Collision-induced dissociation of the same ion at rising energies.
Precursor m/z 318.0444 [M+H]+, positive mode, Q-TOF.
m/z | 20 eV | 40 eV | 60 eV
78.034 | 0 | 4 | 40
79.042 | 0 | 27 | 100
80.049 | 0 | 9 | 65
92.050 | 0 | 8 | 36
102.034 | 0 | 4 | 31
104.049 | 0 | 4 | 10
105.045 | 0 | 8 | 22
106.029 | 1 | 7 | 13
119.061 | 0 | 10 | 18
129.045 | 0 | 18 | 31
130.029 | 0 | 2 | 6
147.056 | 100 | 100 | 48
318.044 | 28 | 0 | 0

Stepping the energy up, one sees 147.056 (C8H7N2O+) lose its lead to 79.042 (C5H5N+).
For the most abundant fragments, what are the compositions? 147.056 C8H7N2O+, 129.045 C8H5N2+, 119.061 C7H7N2+, 92.050 C6H6N+, 80.049 C5H6N+, 79.042 C5H5N+, 78.034 C5H4N+
Empirical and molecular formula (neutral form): C15H9ClFN3O2
Chemical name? N-(3-chloro-4-fluorophenyl)-5-(pyridin-3-yl)-1,2-oxazole-3-carboxamide
Annotated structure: O=C(Nc1ccc(F)c(Cl)c1)c1cc(-c2cccnc2)on1
